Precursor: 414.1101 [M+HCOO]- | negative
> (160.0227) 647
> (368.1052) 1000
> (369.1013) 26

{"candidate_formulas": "C14H17ClFN7O2 (+0.7 ppm), C17H18F3N3OS (-1.0 ppm), C12H22ClFN5O3P (-3.8 ppm), C19H19N3O3S (-7.6 ppm), C14H22ClF2N3O2S (+8.0 ppm); 109 CHNOPSFCl formulas within 10 ppm", "formula": "C17H18F3N3OS", "fragments": "368.1052 C17H17F3N3OS-, 160.0227 C9H6NS-", "groups": "amide, tertiary amine, benzene ring, piperidine, thiazole, trifluoromethyl", "name": "2-phenyl-N-[1-(2,2,2-trifluoroethyl)piperidin-4-yl]-1,3-thiazole-5-carboxamide", "smiles": "O=C(NC1CCN(CC(F)(F)F)CC1)c1cnc(-c2ccccc2)s1", "instrument": "Bruker timsTOF Pro 2", "collision_energy": "20/40/60 eV combined", "ccs": "276.2"}
